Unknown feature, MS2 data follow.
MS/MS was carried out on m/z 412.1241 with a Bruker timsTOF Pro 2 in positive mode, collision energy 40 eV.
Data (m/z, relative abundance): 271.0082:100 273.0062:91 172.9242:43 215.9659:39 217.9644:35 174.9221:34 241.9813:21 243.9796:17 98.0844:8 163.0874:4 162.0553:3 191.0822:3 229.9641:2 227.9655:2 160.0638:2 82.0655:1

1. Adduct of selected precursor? [M+H]+
2. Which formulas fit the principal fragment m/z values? 271.0082 C10H12BrN2O2+, 241.9813 C9H9BrNO2+, 215.9659 C7H7BrNO2+, 172.9242 C5H2BrO2+, 163.0874 C9H11N2O+, 98.0844 C5H10N2+
3. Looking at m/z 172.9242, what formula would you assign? C5H2BrO2+
4. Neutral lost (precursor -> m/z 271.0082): C8H15NO
5. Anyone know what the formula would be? C18H26BrN3O3
6. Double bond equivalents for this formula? 7
7. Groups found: amide, tertiary amine, piperidine, piperazine, furan, aryl bromide
8. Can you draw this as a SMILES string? CC1CC(C)CN(C(=O)CN2CCN(C(=O)c3coc(Br)c3)CC2)C1
